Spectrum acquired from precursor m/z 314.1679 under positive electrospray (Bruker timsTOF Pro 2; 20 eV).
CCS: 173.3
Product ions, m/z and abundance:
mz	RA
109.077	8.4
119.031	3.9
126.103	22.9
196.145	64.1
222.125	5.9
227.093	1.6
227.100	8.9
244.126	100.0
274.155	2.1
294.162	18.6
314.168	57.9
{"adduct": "[M+H]+", "neutral_mass": "313.1602", "candidate_formulas": "C10H27N5O2S2 (0.0 ppm), C15H21F2N3O2 (+1.4 ppm), C10H22ClF2N7 (+4.1 ppm), C8H18F3N9O (+6.3 ppm), C10H24FN5O3S (+7.1 ppm); 26 CHNOPSFCl formulas within 10 ppm", "formula": "C15H21F2N3O2", "precursor_ion": "C15H22F2N3O2+", "name": "1-[(1S,2S)-2-(difluoromethyl)cyclopropanecarbonyl]-4-[5-(propan-2-yl)-1,2,4-oxadiazol-3-yl]piperidine", "smiles": "CC(C)c1nc(C2CCN(C(=O)C3CC3C(F)F)CC2)no1"}
